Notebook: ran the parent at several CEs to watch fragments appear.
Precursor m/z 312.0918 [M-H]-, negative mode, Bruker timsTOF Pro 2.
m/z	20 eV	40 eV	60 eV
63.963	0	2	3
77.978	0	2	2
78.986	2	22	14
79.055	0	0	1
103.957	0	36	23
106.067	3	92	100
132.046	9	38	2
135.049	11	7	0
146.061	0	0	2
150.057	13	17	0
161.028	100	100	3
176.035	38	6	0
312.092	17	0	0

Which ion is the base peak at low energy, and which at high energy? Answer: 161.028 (C6H9O3S-) and 106.067 (C7H8N-), respectively.
1. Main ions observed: 176.035 C9H6NO3-; 161.028 C6H9O3S-; 150.057 C8H8NO2-; 135.049 C5H11O2S-; 132.046 C8H6NO-; 106.067 C7H8N-; 103.957 C2O3S-; 78.986 CH3O2S-
2. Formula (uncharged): C14H19NO5S
3. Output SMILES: Cc1cc(NC(=O)CS(=O)(=O)C(C)(C)C)ccc1C(=O)O
